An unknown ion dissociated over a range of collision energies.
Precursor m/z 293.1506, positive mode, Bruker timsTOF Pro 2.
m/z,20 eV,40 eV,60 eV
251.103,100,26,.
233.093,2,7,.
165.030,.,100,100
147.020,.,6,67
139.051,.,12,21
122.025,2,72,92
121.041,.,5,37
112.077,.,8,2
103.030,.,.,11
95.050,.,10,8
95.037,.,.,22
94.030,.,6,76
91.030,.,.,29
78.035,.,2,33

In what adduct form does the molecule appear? [M+H]+
What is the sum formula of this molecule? C15H20N2O4
Resolved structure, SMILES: CC(C)Oc1ccc(C(=O)NC2CCCC2C(=O)O)cn1
Name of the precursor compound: rac-(1R,2S)-2-[6-(propan-2-yloxy)pyridine-3-amido]cyclopentane-1-carboxylic acid
